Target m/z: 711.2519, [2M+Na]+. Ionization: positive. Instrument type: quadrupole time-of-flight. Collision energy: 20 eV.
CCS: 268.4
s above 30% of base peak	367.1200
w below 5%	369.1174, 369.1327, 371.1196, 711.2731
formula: C17H20N4O2S
fragments: 367.1200 C17H20N4NaO2S+
